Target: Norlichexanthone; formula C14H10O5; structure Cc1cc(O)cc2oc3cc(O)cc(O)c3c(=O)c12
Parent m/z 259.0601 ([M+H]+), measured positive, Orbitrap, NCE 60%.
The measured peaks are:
(151.039 1.00)|(244.037 0.92)|(259.060 0.59)|(68.997 0.58)|(213.055 0.55)|(216.042 0.44)|(185.060 0.41)|(191.070 0.36)|(217.050 0.29)|(128.062 0.18)|(157.065 0.17)|(67.018 0.16)|(153.018 0.15)|(129.070 0.13)|(241.050 0.12)|(190.063 0.12)|(161.060 0.11)|(95.049 0.10)|(231.066 0.10).
